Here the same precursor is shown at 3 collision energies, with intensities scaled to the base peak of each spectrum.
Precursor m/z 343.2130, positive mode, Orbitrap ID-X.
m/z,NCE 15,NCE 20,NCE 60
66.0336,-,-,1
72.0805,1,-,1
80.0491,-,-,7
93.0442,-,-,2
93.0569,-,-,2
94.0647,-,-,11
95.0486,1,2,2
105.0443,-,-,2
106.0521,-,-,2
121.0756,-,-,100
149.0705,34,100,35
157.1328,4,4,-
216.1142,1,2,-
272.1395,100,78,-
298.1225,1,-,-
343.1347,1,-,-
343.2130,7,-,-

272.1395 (C15H18N3O2+) is most intense at low collision energy but is overtaken by 121.0756 (C7H9N2+) at high collision energy.
Question: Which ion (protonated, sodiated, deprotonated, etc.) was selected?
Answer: [M+H]+
Question: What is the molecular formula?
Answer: C19H26N4O2
Question: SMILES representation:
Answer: Cc1ccc(C(CNC(=O)c2cnn(C)c2C2CC2)N2CCCC2)o1
